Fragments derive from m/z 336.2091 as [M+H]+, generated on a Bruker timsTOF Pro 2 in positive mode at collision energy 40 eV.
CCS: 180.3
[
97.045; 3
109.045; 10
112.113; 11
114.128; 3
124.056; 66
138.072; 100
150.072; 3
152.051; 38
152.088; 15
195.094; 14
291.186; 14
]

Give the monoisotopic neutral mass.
335.2009
Formula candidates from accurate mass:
C17H31ClFNO2 (-2.7 ppm), C18H26FN3O2 (+2.7 ppm), C18H29N3OS (-3.9 ppm), C13H27ClFN7 (+5.3 ppm), C13H24F3N7 (-8.1 ppm); 21 CHNOPSFCl formulas within 10 ppm
Neutral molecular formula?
C18H26FN3O2
Which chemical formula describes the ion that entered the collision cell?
C18H27FN3O2+
What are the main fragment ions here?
291.186 C17H24FN2O+; 195.094 C10H12FN2O+; 152.088 C9H11FN+; 152.051 C8H7FNO+; 138.072 C8H9FN+; 124.056 C7H7FN+; 112.113 C7H14N+; 109.045 C7H6F+
Substructure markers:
109.045 = fluorobenzyl
Structure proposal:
CC1CCCC(C)N1C(=O)CN(C)C(C(N)=O)c1cccc(F)c1
What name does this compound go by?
2-{[2-(2,6-dimethylpiperidin-1-yl)-2-oxoethyl](methyl)amino}-2-(3-fluorophenyl)acetamide
